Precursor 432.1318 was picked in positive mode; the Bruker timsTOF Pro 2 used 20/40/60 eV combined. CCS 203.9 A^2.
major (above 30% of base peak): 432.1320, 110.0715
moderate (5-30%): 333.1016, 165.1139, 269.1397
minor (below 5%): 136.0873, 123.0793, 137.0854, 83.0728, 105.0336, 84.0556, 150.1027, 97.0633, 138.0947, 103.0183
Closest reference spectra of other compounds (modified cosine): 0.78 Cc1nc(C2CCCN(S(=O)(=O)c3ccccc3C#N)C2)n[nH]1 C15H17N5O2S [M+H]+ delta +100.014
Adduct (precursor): [M+H]+
Formula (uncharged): C17H20F3N5O3S
Structure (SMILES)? Cc1nc(C2CCCN(S(=O)(=O)c3ccc(C(=O)NCC(F)(F)F)cc3)C2)n[nH]1
